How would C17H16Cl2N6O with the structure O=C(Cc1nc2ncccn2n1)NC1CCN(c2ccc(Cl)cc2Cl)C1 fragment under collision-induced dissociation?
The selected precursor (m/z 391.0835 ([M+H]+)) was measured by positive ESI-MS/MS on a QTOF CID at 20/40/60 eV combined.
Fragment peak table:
MZ           abundance    Ion
79.030       0.07
106.041      0.19
133.051      0.28         C6H5N4+
144.961      0.07         C6H3Cl2+
160.062      0.09         C7H6N5+
161.046      1.00         C7H5N4O+
164.027      0.05         C9H7ClN+
171.972      0.37         C7H4Cl2N+
172.971      0.05
173.987      0.32         C7H6Cl2N+
214.019      0.59         C10H10Cl2N+
231.046      0.40         C10H13Cl2N2+
391.085      0.81         C17H17Cl2N6O+
Collision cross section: 193.3
